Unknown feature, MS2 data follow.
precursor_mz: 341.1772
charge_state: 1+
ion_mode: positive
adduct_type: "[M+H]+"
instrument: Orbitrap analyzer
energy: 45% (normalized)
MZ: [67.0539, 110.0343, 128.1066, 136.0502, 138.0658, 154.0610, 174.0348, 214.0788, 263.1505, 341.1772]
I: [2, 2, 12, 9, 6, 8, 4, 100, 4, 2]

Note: [M+H]+ assumed; M = 341.1772 - 1.0073 = 340.1699 Da.
Only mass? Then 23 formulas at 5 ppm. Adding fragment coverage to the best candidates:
C19H21FN4O 0.0 ppm, 92%
C10H24N6O7 -2.1 ppm, 81%
C16H22F2N4O2 -3.4 ppm, 97%
The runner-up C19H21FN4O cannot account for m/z 154.0610, which C16H22F2N4O2 explains as C6H8N3O2+.
Since C16H22F2N4O2 explains more fragment intensity than any rival, it was chosen (-3.4 ppm, RDBE 7).
Top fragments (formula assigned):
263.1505 C13H19N4O2+, loss of C3H4F2
214.0788 C9H10F2N3O+, loss of C7H13NO
154.0610 C6H8N3O2+, loss of C10H15F2N
138.0658 C6H8N3O+, loss of C10H15F2NO
136.0502 C6H6N3O+, loss of C10H17F2NO
128.1066 C7H14NO+, loss of C9H9F2N3O
Fragment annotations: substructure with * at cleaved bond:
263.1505 *C(C)Nc1c(C(=O)N2CCOC3CCCC32)cnn1*
214.0788 *C(=O)c1cnn2c1NC(C)CC2C(F)F
128.1066 *N1CCOC2CCCC21
Verdict: CC1CC(C(F)F)n2ncc(C(=O)N3CCOC4CCCC43)c2N1 (formula C16H22F2N4O2).
